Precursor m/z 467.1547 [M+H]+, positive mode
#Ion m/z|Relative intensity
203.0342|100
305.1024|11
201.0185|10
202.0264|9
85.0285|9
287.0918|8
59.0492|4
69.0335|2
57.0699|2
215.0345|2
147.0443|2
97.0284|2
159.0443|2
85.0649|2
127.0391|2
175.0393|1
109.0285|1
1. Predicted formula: C22H26O11
2. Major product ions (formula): 305.1024 C16H17O6+, 203.0342 C11H7O4+, 201.0185 C11H5O4+
3. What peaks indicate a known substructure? 57.0699 = butyl cation
4. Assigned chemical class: Phenylpropanoids and polyketides > Coumarins and derivatives > Furanocoumarins
5. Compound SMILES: CC(C)(OC1OC(CO)C(O)C(O)C1O)C(O)COc1c2ccoc2cc2oc(=O)ccc12
6. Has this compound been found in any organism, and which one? Prangos pabularia
7. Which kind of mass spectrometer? Orbitrap ID-X
8. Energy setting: 45% (normalized)
